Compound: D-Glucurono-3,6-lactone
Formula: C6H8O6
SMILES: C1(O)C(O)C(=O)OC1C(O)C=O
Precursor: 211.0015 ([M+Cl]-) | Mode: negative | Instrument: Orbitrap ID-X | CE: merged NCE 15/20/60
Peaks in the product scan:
113.0240 (100, C5H5O3-), 175.0244 (18, C6H7O6-), 85.0291 (17, C4H5O2-), 211.0010 (16), 95.0134 (6, C5H3O2-), 57.0342 (6, C3H5O-), 55.0186 (5, C3H3O-), 59.0134 (5, C2H3O2-), 103.0034 (4, C3H3O4-), 44.9978 (3, CHO2-)
